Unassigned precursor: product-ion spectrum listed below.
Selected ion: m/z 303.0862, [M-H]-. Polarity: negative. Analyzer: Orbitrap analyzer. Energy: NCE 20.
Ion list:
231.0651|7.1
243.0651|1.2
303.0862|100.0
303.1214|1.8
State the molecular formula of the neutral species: C16H16O6. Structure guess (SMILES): OCC1(O)COc2cc(O)ccc2-c2cc(O)c(O)cc2C1. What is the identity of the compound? (R)-7-(Hydroxymethyl)-7,8-dihydro-6H-dibenzo[b,d]oxocine-3,7,10,11-tetraol.
